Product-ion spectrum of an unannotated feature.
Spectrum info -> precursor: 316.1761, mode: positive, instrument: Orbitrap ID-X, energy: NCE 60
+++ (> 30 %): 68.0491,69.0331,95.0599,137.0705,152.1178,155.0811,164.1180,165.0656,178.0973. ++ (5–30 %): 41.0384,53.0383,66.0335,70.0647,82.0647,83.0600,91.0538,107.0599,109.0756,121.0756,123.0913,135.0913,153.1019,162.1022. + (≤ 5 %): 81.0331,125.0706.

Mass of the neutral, [M+H]+ basis: 316.1761 - 1.0073 = 315.1688 Da
A 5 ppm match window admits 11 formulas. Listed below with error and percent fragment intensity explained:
C11H22ClN9 +0.5 ppm, 65%
C15H25NO6 +2.0 ppm, 23%
C16H21N5O2 -2.2 ppm, 100%
m/z 137.0705 -> C7H9N2O+ (from C16H21N5O2); no match within C11H22ClN9.
Formula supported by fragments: C16H21N5O2, -2.2 ppm, RDBE 9.
Working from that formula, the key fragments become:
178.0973 C9H12N3O+, loss of C7H10N2O
165.0656 C8H9N2O2+, loss of C8H13N3
152.1178 C8H14N3+, loss of C8H8N2O2
137.0705 C7H9N2O+, loss of C9H13N3O
95.0599 C5H7N2+, loss of C11H15N3O2
69.0331 C4H5O+, loss of C12H17N5O
68.0491 C4H6N+, loss of C12H16N4O2
Structural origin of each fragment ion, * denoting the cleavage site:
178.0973 *C(=O)N1CC(Cn2cc(C)cn2)C1
165.0656 *C(=O)Cn1cnc(C)c(C)c1=O
152.1178 *N1CC(Cn2cc(C)cn2)C1
137.0705 *Cn1cnc(C)c(C)c1=O
All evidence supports C16H21N5O2 with the connectivity Cc1cnn(CC2CN(C(=O)Cn3cnc(C)c(C)c3=O)C2)c1.
